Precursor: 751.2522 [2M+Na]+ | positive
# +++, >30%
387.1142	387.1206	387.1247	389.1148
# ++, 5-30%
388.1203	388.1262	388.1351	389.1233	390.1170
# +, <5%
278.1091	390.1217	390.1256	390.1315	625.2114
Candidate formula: C17H21ClN4O3. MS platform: Bruker timsTOF Pro 2. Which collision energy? 40 eV. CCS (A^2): 270.2.
